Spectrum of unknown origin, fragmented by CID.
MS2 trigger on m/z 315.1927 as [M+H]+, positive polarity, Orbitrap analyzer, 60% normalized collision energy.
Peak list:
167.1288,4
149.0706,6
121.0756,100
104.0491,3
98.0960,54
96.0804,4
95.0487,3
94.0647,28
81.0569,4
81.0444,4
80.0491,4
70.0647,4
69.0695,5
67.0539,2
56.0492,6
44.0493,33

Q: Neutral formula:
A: C16H22N6O
Q: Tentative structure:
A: O=C(C1CCc2cn[nH]c2C1)N1CCCC(Cn2ccnn2)C1
